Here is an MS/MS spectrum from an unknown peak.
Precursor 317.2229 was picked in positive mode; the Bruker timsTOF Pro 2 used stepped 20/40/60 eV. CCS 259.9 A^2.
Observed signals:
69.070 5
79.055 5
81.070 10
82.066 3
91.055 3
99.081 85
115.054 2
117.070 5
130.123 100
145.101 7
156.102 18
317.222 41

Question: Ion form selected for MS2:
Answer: [M+H]+
Question: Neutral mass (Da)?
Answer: 316.2151
Question: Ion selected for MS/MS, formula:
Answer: C19H29N2O2+
Question: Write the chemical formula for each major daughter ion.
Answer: 156.102 C8H14NO2+; 145.101 C11H13+; 130.123 C7H16NO+; 117.070 C9H9+; 99.081 C6H11O+; 81.070 C6H9+; 79.055 C6H7+; 69.070 C5H9+
Question: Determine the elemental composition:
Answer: C19H28N2O2
Question: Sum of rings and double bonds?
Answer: 7
Question: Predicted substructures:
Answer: urea, benzene ring
Question: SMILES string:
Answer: C1(CCNC(=O)N(C)CC2CCOCC2)Cc2ccccc2C1
